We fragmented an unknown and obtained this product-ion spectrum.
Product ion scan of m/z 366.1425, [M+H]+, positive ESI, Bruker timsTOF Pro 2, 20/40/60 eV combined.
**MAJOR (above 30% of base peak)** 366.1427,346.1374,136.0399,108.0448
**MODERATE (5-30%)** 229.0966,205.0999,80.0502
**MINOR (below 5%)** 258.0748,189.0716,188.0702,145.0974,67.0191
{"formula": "C18H18F3N3O2", "smiles": "Cc1cc(C(=O)N2CCN(c3ccc(C(F)(F)F)cc3)CC2)cc(O)n1"}
